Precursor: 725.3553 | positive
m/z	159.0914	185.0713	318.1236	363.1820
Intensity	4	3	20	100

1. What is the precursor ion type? [2M+H]+
2. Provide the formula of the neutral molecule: C21H22N4O2
3. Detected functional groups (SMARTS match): amide, benzene ring, imidazole
4. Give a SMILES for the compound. CCNC(=O)c1cccc(CNC(=O)c2cnc(C)n2-c2ccccc2)c1
5. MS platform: Bruker timsTOF Pro 2
6. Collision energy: stepped 20/40/60 eV
7. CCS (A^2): 269.9
